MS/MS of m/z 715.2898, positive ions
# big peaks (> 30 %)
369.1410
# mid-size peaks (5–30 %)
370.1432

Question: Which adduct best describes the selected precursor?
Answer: [2M+Na]+
Question: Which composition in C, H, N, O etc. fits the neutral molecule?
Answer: C16H21F3N2O3
Question: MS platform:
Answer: Bruker timsTOF Pro 2
Question: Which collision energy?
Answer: 60 eV
Question: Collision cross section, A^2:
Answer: 247.5
